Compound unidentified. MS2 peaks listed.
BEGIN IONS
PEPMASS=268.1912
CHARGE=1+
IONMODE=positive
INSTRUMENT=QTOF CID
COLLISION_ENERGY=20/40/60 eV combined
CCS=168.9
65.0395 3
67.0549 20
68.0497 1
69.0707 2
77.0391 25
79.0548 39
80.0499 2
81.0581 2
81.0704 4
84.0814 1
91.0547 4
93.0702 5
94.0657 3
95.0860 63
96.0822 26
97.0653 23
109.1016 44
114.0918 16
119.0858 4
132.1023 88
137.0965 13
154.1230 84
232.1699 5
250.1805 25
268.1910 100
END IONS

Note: [M+H]+ assumed; M = 268.1912 - 1.0073 = 267.1839 Da.
Neutral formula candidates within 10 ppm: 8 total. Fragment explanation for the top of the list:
C15H25NO3 +1.8 ppm, 92%
C9H26N5O2P +5.7 ppm, 41%
C13H22FN5 -7.5 ppm, 43%
Evidence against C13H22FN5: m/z 132.1023 is matched only by C6H14NO2+ from C15H25NO3.
Best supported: C15H25NO3, mass error +1.8 ppm, RDBE 4.
Formulas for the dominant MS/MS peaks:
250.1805 C15H24NO2+, loss of water (H2O)
154.1230 C9H16NO+, loss of C6H10O2
132.1023 C6H14NO2+, loss of C9H12O
109.1016 C8H13+, loss of C7H13NO3
96.0822 C6H10N+, loss of C9H16O3
95.0860 C7H11+, loss of C8H15NO3
79.0548 C6H7+, loss of C9H19NO3
Substructure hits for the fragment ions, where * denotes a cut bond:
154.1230 *NC(=O)CC1CC2CCC1C2
132.1023 *NC1CC(CO)(CO)C1
109.1016 *CC1CC2CCC1C2
95.0860 *C1CC2CCC1C2
What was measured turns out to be O=C(CC1CC2CCC1C2)NC1CC(CO)(CO)C1, i.e. C15H25NO3.
